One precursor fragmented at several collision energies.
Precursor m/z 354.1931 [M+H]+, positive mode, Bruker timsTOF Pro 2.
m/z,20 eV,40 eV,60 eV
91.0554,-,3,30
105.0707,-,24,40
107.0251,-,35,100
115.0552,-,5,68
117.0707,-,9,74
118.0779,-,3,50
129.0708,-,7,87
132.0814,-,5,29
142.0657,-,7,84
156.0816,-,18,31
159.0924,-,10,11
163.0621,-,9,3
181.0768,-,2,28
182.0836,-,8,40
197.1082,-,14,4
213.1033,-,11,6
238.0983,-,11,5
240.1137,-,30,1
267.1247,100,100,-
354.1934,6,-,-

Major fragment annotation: 267.1247 C15H15N4O+; 238.0983 C14H12N3O+; 159.0924 C10H11N2+; 156.0816 C11H10N+; 142.0657 C10H8N+; 132.0814 C9H10N+; 129.0708 C10H9+; 118.0779 C9H10+
Write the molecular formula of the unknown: C19H23N5O2
Structural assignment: Cc1ccc(C(CNc2ncnc3onc(C)c23)N2CCOCC2)cc1
